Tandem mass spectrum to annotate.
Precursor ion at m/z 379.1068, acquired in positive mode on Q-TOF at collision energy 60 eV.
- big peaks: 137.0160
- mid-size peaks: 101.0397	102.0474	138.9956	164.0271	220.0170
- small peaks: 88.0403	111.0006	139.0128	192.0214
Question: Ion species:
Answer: [M+H]+
Question: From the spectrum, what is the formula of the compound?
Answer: C18H19ClN2O5
Question: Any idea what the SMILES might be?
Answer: O=C(O)CN(C(=O)Cc1coc(-c2ccc(Cl)cc2)n1)C1CCOCC1
